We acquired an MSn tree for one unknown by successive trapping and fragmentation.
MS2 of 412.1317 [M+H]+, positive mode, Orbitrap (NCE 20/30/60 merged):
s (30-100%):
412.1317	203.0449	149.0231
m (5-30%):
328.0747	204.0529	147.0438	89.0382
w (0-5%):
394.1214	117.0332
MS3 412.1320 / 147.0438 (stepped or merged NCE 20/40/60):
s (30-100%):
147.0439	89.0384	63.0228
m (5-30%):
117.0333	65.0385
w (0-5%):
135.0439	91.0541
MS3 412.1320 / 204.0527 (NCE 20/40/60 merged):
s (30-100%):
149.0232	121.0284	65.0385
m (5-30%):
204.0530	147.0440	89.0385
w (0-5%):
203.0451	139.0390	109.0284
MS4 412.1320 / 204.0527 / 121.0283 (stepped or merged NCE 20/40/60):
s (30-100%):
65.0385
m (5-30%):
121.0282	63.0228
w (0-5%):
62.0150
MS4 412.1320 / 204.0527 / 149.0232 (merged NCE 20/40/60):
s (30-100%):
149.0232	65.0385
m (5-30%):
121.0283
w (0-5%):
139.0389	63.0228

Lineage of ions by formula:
C21H22N3O4S+, minus C11H14NOS gives C10H8N2O3+, minus C3H3N2O gives C7H5O2+
{"formula": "C21H21N3O4S", "smiles": "c1c(-c2nnc(CSc3ccc(NC(=O)CCCC)cc3)o2)ccc2c1OCO2", "name": "N-[4-({[5-(2H-1,3-BENZODIOXOL-5-YL)-1,3,4-OXADIAZOL-2-YL]METHYL}SULFANYL)PHENYL]PENTANAMIDE"}
